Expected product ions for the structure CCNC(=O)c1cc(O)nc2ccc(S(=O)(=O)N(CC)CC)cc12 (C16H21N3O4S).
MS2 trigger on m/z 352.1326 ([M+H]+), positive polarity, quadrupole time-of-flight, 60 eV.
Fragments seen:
large (over 30%): 159.056; 132.045; 131.061; 104.050 | medium (5 to 30%): 187.050; 160.039; 159.092; 141.045; 132.081; 118.066; 117.058; 114.034
Collision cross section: 181.9
